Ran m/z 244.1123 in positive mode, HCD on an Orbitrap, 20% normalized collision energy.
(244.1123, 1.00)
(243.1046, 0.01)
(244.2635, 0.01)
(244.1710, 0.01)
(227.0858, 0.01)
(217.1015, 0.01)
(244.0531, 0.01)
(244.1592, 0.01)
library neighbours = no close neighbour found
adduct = [M+H]+
neutral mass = 243.1048
formula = C18H13N
